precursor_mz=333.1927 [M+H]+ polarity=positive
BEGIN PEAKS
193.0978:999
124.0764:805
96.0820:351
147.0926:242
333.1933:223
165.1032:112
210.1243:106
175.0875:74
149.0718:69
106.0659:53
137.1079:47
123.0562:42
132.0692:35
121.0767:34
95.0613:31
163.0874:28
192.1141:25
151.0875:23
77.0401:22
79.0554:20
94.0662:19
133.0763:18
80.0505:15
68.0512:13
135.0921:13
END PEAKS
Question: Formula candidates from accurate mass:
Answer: C17H24N4O3 (+1.8 ppm), C11H25N8O2P (+4.9 ppm), C12H24F4N4O2 (+5.7 ppm), C15H23F3N4O (+9.1 ppm); 26 CHNOPSFCl formulas within 10 ppm
Question: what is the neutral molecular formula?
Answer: C17H24N4O3
Question: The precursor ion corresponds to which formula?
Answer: C17H25N4O3+
Question: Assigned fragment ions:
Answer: 210.1243 C10H16N3O2+; 193.0978 C10H13N2O2+; 175.0875 C10H11N2O+; 165.1032 C9H13N2O+; 149.0718 C8H9N2O+; 147.0926 C9H11N2+; 124.0764 C7H10NO+; 96.0820 C6H10N+
Question: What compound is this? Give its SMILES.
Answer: Cn1cc(C(=O)NC2CC(=O)N(C3CC3)C2)c(C2CCOCC2)n1
Question: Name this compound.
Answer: N-(1-cyclopropyl-5-oxopyrrolidin-3-yl)-1-methyl-3-(oxan-4-yl)-1H-pyrazole-4-carboxamide
Question: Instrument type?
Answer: Bruker timsTOF Pro 2
Question: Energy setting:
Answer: 20/40/60 eV combined
Question: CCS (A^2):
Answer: 179.4
